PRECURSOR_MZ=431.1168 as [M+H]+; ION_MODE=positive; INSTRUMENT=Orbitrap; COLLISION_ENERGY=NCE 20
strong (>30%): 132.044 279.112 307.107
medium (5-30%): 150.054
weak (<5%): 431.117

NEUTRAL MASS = 430.1100
FRAGMENTS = 279.112 C17H15N2O2+
FORMULA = C23H18N4O3S
GROUPS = benzene ring, thiophene, pyrimidine
SMILES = Cc1ccc(C)c(-n2c(=O)c3ccccc3n(Cc3nc(-c4cccs4)no3)c2=O)c1
